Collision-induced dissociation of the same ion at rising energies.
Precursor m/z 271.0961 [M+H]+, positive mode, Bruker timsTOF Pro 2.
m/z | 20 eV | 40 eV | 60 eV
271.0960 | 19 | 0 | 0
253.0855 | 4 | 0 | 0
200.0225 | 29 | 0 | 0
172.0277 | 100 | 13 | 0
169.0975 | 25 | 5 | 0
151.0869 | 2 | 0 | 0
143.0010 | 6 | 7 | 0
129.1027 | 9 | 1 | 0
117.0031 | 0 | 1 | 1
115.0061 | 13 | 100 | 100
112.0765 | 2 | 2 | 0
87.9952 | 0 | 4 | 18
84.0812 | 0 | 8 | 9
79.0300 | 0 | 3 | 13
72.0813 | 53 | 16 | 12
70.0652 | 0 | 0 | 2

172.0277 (C6H7ClN3O+) dominates at low energy and 115.0061 (C4H4ClN2+) at high energy.
Fragments	200.0225 C7H7ClN3O2+; 172.0277 C6H7ClN3O+; 169.0975 C8H13N2O2+; 115.0061 C4H4ClN2+; 72.0813 C4H10N+
Formula	C11H15ClN4O2
Smiles	O=C(Cn1cc(Cl)cn1)NCC(=O)N1CCCC1
